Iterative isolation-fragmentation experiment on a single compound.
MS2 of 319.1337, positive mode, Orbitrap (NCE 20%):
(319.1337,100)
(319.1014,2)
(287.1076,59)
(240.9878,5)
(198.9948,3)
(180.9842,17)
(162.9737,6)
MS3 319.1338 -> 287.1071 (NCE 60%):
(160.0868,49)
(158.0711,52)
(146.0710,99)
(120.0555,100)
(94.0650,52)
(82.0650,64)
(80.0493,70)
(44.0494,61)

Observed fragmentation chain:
C14H19N6OS+ -(CH4O)-> C13H15N6S+
Identify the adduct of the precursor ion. [M+H]+. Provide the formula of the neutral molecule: C14H18N6OS. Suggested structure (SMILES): COCc1nsc(N2CC3CN(c4cnccn4)CC3C2)n1.
